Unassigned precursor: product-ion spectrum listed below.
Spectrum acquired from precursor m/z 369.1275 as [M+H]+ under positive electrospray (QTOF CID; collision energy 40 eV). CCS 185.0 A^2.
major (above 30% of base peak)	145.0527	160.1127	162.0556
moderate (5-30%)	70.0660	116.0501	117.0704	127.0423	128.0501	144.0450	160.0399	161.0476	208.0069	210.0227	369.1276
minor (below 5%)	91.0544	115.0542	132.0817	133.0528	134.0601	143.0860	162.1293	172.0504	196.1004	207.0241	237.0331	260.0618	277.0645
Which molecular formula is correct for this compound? C20H20N2O3S. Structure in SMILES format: O=c1ccc2cc(S(=O)(=O)N3CCCC3Cc3ccccc3)ccc2[nH]1. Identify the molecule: 6-[(2-benzylpyrrolidin-1-yl)sulfonyl]-1,2-dihydroquinolin-2-one.
